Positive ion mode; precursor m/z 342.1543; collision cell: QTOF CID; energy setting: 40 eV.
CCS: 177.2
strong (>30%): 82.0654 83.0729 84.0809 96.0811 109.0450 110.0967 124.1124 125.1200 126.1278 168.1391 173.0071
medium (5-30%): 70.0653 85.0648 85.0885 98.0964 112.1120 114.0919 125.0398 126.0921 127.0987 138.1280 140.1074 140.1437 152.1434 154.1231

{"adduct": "[M+H]+", "neutral_mass": "341.1461", "precursor_ion": "C17H25FNO3S+", "fragments": "126.1278 C8H16N+; 125.1200 C8H15N+; 124.1124 C8H14N+; 110.0967 C7H12N+; 109.0450 C7H6F+; 96.0811 C6H10N+; 84.0809 C5H10N+; 82.0654 C5H8N+", "diagnostic_ions": "109.0450 = fluorobenzyl; 84.0809 = tetrahydropyridinium (piperidine type)", "formula": "C17H24FNO3S", "rdbe": "6", "groups": "sulfonamide, benzene ring, piperidine, aryl fluoride", "smiles": "Cc1cccc(S(=O)(=O)N2CCC(C3CCCOC3)CC2)c1F", "name": "1-(2-fluoro-3-methylbenzenesulfonyl)-4-(oxan-3-yl)piperidine"}
